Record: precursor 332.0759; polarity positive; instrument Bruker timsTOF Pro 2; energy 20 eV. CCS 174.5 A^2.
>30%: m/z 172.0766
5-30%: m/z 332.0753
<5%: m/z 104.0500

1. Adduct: [M+H]+
2. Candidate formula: C17H14FNO3S
3. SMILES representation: S(=O)(=O)(Cc1nc(-c2ccccc2)oc1C)c1ccc(F)cc1
